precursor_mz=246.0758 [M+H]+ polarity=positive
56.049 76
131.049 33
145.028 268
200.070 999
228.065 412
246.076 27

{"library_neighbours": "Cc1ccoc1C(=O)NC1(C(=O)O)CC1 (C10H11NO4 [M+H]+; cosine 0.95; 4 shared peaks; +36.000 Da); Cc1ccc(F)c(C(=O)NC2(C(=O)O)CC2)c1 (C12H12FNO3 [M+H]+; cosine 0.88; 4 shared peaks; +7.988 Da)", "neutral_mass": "245.0688", "candidate_formulas": "C13H11NO4 (-1.2 ppm), C8H12ClN5O2 (+2.3 ppm), C5H13ClFN5O3 (-2.3 ppm), C8H11F4NO3 (+4.2 ppm), C14H12FNS (+4.4 ppm); 9 CHNOPSFCl formulas within 5 ppm", "formula": "C13H11NO4", "fragments": "228.065 C13H10NO3+, 200.070 C12H10NO2+, 145.028 C9H5O2+, 56.049 C3H6N+", "smiles": "c1ccc2cc(C(=O)NC3(C(=O)O)CC3)oc2c1", "instrument": "Orbitrap ID-X", "collision_energy": "20% (normalized)"}
